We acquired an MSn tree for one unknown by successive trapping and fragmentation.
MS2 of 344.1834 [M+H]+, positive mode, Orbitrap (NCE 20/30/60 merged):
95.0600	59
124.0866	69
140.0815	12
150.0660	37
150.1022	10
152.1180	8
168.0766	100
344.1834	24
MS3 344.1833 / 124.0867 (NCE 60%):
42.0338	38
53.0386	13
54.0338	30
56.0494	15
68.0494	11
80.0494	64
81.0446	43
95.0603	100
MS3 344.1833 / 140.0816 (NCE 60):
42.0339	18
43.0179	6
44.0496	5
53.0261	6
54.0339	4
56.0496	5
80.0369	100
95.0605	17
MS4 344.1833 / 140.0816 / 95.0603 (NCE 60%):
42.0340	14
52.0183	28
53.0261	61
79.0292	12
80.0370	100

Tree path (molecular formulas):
C16H22N7O2+, minus C10H12N4O2 gives C6H10N3+
C16H22N7O2+, minus C10H12N4O gives C6H10N3O+, minus CH3NO gives C5H7N2+
Question: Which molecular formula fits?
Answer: C16H21N7O2
Question: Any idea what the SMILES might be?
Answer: Cc1cc(N2CCC(NC(=O)c3cnc(N(C)C)cn3)C2=O)n(C)n1
